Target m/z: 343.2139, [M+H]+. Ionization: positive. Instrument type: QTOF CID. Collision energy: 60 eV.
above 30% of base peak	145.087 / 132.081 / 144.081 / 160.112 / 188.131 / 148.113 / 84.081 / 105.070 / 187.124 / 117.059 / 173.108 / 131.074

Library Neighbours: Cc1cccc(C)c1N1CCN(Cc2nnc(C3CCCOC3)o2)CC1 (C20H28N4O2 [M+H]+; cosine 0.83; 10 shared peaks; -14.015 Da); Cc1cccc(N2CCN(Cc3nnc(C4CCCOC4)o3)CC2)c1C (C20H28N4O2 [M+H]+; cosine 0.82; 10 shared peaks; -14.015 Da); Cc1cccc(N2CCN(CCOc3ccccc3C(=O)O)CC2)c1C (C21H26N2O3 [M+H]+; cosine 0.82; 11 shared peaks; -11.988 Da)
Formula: C19H26N4O2
Groups: amide, tertiary amine, aniline nitrogen, benzene ring, piperazine
Smiles: N1(c2cc(C)ccc2C)CCN(C(C)C(=O)Nc2cc(C)no2)CC1
